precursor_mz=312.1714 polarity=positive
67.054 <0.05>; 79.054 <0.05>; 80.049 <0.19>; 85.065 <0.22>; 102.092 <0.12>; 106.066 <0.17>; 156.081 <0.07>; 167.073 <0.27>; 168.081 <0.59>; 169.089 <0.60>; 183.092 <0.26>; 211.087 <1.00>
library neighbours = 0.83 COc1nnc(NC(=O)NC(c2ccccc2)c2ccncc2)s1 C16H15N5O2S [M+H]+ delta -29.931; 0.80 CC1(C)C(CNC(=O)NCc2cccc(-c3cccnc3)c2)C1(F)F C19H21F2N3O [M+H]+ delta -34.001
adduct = [M+H]+
formula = C18H21N3O2
smiles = O=C(NCC1CCCO1)NC(c1ccccc1)c1ccncc1
instrument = Bruker timsTOF Pro 2
collision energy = 40 eV
ccs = 179.8
